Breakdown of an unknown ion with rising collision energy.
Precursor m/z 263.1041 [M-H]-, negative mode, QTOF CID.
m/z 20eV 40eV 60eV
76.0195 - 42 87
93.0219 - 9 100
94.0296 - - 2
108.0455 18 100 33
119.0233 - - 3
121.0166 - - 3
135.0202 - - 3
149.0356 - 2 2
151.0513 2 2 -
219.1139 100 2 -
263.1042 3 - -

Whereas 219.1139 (C12H15N2O2-) is the most intense fragment under gentle conditions, 93.0219 (C5H3NO-) prevails under harsh ones.
Fragments	219.1139 C12H15N2O2-, 108.0455 C6H6NO-, 93.0219 C5H3NO-, 76.0195 C5H2N-
Formula	C13H16N2O4
Smiles	COc1ccc(C(=O)N2CCCC2CC(=O)O)cn1
